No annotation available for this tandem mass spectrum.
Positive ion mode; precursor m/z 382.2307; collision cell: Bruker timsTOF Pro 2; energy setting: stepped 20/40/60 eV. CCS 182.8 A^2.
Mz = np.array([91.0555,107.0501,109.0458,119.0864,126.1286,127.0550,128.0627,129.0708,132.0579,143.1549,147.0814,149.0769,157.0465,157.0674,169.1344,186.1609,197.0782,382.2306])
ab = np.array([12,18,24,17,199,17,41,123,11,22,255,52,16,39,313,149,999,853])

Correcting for [M+H]+, the parent compound comes out at 382.2307 - 1.0073 = 381.2234 Da.
Accurate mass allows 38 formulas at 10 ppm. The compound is C20H29F2N3O2 (+1.7 ppm, 7 rings plus double bonds).
Diagnostic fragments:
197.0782 C11H11F2O+, loss of C9H19N3O
186.1609 C9H20N3O+, loss of C11H10F2O
169.1344 C9H17N2O+, loss of C11H13F2NO
126.1286 C8H16N+, loss of C12H14F2N2O2
Fragment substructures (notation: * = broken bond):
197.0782 *C1CCCc2cc(OC(F)F)ccc21
186.1609 *NC(=O)NCCC1CCN(C)CC1
169.1344 *C(=O)NCCC1CCN(C)CC1
126.1286 *CCC1CCN(C)CC1
Best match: CN1CCC(CCNC(=O)NC2CCCc3cc(OC(F)F)ccc32)CC1 [C20H29F2N3O2]
